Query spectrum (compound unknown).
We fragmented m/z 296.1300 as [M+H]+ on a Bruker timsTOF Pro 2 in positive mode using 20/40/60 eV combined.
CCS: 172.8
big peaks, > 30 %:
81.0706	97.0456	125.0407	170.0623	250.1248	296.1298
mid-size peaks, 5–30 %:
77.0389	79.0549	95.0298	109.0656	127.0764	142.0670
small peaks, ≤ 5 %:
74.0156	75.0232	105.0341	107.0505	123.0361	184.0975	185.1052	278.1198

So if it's [M+H]+, the molecule itself is 296.1300 - 1.0073 = 295.1227 Da.
27 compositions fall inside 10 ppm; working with C15H18FNO4 (+2.5 ppm; RDBE 7).
Consistent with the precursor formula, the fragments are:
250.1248 C14H17FNO2+, loss of formic acid (or H2O + CO) (CH2O2)
170.0623 C8H9FNO2+, loss of C7H10O2
125.0407 C7H6FO+, loss of C8H13NO3
97.0456 C6H6F+, loss of C9H13NO4
81.0706 C6H9+, loss of C9H10FNO4
Candidate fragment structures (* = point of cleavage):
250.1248 *C1CCC(NC(=O)COc2ccccc2F)CC1
170.0623 *NC(=O)COc1ccccc1F
125.0407 *COc1ccccc1F
97.0456 *c1ccccc1F
We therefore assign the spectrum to O=C(COc1ccccc1F)NC1CCC(C(=O)O)CC1, a compound of formula C15H18FNO4.
